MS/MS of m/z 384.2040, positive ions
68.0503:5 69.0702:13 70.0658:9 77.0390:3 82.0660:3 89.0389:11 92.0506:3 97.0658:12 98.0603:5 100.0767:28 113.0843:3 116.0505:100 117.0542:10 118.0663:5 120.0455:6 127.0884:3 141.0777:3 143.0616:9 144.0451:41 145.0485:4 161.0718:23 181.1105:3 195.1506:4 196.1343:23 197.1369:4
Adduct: [M+H]+
Formula: C20H25N5O3
Fragments: 196.1343 C11H18NO2+; 161.0718 C9H9N2O+; 144.0451 C9H6NO+; 116.0505 C8H6N+; 100.0767 C5H10NO+; 97.0658 C6H9O+; 89.0389 C7H5+; 69.0702 C5H9+
Smiles: C=C(C)CCC(=O)N1CCOCC1CNC(=O)c1ccccc1-n1ccnn1
Instrument: Bruker timsTOF Pro 2
Collision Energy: 60 eV
Ccs: 186.2
